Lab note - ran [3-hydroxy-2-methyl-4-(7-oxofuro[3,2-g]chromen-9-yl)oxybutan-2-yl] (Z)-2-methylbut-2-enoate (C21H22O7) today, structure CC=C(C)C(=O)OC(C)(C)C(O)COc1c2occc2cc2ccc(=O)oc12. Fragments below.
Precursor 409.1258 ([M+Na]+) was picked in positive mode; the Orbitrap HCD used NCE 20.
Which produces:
mass <- c(207.099, 225.016, 309.074, 409.126)
rel <- c(8, 11, 4, 100)
ann <- c("C10H16NaO3+", "C11H6NaO4+", "C16H14NaO5+", "C21H22NaO7+")
